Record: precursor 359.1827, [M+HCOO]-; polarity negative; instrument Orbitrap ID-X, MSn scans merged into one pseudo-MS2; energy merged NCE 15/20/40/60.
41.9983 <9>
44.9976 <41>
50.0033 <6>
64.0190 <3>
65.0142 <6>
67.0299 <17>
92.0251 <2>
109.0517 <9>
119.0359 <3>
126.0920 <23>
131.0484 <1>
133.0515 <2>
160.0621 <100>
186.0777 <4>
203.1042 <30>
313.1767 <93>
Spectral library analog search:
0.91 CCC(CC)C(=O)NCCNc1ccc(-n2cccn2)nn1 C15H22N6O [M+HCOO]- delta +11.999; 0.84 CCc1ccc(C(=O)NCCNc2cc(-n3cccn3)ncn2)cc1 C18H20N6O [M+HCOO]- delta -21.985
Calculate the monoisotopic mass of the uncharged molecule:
314.1855
Which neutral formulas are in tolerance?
C13H28F2N2O2S (+1.7 ppm), C18H31ClS (+3.2 ppm), C16H22N6O (-3.2 ppm), C8H24ClFN10 (-4.1 ppm), C9H27N6O4P (+4.3 ppm); 12 CHNOPSFCl formulas within 5 ppm
Formula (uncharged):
C16H22N6O
Determine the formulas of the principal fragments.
313.1767 C16H21N6O-, 203.1042 C9H11N6-, 160.0621 C7H6N5-, 126.0920 C7H12NO-, 67.0299 C3H3N2-
Structure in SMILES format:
O=C(NCCNc1ccc(-n2cccn2)nn1)C1CCCCC1
